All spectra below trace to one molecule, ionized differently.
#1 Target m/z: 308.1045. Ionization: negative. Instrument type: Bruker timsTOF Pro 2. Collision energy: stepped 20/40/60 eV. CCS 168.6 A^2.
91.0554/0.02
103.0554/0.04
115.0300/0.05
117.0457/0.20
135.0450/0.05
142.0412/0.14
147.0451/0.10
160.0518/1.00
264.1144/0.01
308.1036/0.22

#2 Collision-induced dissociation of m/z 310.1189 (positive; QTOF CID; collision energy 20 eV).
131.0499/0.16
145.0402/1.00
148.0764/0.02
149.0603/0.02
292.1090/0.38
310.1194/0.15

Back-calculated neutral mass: 309.1118 from 308.1045 as [M-H]-, 309.1116 from 310.1189 as [M+H]+.
Formula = C17H15N3O3
Fragments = from the [M-H]- precursor, 160.0518 C8H6N3O-, 147.0451 C9H7O2-, 142.0412 C8H4N3-, 135.0450 C8H7O2-, 117.0457 C7H5N2-
Smiles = O=C(O)c1ccc(CCNC(=O)c2cccc3cn[nH]c23)cc1
